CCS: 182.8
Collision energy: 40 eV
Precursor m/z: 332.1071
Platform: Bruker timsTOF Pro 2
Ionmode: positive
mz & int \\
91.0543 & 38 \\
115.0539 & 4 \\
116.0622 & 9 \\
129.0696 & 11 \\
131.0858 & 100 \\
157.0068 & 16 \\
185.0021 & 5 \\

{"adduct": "[M+H]+", "fragments": "185.0021 C6H5N2O3S+; 157.0068 C5H5N2O2S+; 131.0858 C10H11+; 129.0696 C10H9+; 116.0622 C9H8+; 115.0539 C9H7+; 91.0543 C7H7+", "diagnostic_ions": "91.0543 = benzyl/tropylium", "formula": "C16H17N3O3S", "rdbe": "10", "groups": "amide; sulfonamide; benzene ring; pyridine", "smiles": "NS(=O)(=O)c1ccc(C(=O)NC2CCc3ccccc3C2)nc1"}
